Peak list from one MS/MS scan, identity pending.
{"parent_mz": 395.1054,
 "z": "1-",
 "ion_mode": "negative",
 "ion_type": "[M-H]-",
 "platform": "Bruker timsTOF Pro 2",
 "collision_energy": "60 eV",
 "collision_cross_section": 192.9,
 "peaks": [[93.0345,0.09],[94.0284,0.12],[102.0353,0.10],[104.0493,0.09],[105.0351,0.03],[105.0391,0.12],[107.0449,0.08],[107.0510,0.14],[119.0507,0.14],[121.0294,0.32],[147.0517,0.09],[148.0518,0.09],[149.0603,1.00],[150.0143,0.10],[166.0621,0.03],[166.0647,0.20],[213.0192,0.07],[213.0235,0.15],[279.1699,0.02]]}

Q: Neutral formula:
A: C21H20N2O4S
Q: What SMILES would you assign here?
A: O=S(=O)(NC(c1ccccc1)c1ccccn1)c1ccc2c(c1)OCCCO2
